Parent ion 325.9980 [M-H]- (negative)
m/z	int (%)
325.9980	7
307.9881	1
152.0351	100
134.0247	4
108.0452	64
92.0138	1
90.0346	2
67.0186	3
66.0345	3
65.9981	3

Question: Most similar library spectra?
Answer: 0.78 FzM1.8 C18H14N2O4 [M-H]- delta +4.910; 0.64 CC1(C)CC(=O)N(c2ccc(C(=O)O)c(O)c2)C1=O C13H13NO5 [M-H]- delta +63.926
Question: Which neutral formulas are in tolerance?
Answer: C12H9NO8S (+1.2 ppm), C7H16Cl2NO7P (+3.5 ppm), C14H11Cl2NO4 (-3.8 ppm), C8H8F2N3O7P (-4.6 ppm); 42 CHNOPSFCl formulas within 5 ppm
Question: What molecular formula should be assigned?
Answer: C14H11Cl2NO4
Question: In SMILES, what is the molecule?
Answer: O=C(O)c1ccc(NCc2cc(Cl)cc(Cl)c2O)cc1O
Question: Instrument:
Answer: Orbitrap ID-X
Question: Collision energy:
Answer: NCE 15/20/60 merged
